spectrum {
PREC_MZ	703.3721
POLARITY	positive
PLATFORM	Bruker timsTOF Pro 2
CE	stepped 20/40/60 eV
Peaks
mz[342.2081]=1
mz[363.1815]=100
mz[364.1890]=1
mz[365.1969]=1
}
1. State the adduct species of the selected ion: [2M+Na]+
2. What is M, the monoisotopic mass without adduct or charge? 340.1899
3. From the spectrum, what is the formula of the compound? C19H24N4O2
